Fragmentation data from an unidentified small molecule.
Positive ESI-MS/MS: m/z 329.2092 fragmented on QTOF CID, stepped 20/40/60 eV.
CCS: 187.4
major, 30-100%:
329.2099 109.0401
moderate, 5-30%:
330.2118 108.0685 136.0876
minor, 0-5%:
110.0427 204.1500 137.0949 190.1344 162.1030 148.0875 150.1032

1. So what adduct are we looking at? [M+H]+
2. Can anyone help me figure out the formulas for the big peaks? 204.1500 C12H18N3+, 136.0876 C7H10N3+, 109.0401 C5H5N2O+, 108.0685 C6H8N2+
3. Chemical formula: C17H24N6O
4. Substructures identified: amide; aniline nitrogen; piperidine; pyrazole; pyrimidine
5. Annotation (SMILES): Cc1cc(N2CCC(CNC(=O)c3cnn(C)c3)CC2)nc(C)n1
